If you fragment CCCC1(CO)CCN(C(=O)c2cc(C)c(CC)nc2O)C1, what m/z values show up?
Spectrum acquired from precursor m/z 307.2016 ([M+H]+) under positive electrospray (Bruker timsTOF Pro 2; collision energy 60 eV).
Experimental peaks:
tall (>30%): 81.0701 [C6H9+] 91.0545 [C7H7+] 93.0574 [C6H7N+] 108.0813 [C7H10N+] 164.0712 [C9H10NO2+]
medium (5-30%): 79.0544 [C6H7+] 94.0649 [C6H8N+] 109.0653 [C7H9O+]
Collision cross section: 177.0
